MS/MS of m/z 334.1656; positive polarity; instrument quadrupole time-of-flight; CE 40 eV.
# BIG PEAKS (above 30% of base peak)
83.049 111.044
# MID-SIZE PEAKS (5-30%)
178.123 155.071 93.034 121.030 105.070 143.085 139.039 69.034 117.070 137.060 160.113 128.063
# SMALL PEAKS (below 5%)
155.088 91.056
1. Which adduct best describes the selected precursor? [M+H]+
2. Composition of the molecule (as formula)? C18H23NO5
3. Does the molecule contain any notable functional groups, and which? amide, alcohol, benzene ring, morpholine
4. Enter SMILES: Cc1ccccc1C1CN(C(=O)C2=CC(O)C(O)C(O)C2)CCO1
